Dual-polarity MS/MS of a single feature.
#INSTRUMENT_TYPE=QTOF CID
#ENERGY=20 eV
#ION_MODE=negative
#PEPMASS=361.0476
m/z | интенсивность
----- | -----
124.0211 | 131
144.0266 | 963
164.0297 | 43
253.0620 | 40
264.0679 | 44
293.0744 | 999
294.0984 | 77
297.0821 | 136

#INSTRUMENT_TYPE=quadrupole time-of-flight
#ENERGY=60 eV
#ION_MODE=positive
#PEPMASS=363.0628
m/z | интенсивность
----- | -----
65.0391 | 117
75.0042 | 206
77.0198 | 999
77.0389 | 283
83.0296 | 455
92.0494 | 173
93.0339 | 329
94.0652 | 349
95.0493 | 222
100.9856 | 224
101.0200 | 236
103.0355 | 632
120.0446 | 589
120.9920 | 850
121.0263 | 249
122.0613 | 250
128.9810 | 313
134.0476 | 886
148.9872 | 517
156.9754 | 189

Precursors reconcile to 362.0549 from 361.0476 as [M-H]-; 362.0555 from 363.0628 as [M+H]+.
Elemental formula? C14H13F3N2O4S
What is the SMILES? COc1ccccc1-c1noc(C2CS(=O)(=O)CC2C(F)(F)F)n1
